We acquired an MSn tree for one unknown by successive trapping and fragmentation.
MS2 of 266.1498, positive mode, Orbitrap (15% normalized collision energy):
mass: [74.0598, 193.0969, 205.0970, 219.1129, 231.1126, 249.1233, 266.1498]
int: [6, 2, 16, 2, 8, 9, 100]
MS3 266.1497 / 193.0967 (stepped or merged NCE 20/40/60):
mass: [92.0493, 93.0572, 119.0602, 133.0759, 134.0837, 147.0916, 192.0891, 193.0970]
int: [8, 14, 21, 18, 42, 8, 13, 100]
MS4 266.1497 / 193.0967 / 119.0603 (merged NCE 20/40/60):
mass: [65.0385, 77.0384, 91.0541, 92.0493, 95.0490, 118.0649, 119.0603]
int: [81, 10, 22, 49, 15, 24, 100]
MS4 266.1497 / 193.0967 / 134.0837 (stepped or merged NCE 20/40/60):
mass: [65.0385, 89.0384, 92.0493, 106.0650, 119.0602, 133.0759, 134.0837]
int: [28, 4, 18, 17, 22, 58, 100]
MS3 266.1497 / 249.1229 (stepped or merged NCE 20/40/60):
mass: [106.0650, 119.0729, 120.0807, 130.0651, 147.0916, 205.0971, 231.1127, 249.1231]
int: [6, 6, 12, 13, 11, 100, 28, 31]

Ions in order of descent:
C13H20N3O3+, minus C3H7NO gives C10H13N2O2+, minus C3H6O2 gives C7H7N2+
C13H20N3O3+, minus C3H7NO gives C10H13N2O2+, minus C2H3O2 gives C8H10N2+
C13H20N3O3+, minus H3N gives C13H17N2O3+
How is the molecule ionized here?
[M+H]+
Formula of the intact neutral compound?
C13H19N3O3
Which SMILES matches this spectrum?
NCC(O)CNc1ccc(N2CCOCC2=O)cc1
